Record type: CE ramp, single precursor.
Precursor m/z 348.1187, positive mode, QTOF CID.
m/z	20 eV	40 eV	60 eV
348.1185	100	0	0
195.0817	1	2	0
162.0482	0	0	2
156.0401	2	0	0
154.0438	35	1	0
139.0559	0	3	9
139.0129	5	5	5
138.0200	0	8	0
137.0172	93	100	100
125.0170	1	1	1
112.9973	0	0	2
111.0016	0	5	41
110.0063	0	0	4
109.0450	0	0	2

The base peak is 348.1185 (C17H19FN3O2S+) when the collision energy is low and 137.0172 (C6H5N2S+) when it is high.
adduct: [M+H]+
fragments: 154.0438 C6H8N3S+; 137.0172 C6H5N2S+
formula: C17H18FN3O2S
smiles: COc1ccc(CCCC(=O)NCc2cn3ccsc3n2)cc1F
